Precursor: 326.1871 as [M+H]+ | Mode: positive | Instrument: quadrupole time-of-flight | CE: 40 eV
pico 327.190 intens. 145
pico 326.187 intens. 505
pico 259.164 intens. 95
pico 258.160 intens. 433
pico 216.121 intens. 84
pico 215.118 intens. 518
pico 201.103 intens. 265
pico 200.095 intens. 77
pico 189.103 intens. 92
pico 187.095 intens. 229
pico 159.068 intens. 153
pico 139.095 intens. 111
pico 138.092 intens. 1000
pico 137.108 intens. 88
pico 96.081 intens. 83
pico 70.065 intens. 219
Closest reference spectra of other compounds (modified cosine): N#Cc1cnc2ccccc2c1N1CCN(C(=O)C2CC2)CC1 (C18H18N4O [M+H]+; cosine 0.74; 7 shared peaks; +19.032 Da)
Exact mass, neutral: 325.1790
Formula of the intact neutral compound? C19H23N3O2
Annotate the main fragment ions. 258.160 C15H20N3O+, 215.118 C13H15N2O+, 138.092 C8H12NO+
RDB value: 10
Groups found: amide; methoxy; benzene ring; pyridine; piperazine
SMILES: c1cc2nc(C)cc(N3CCN(C(=O)C4CC4)CC3)c2cc1OC
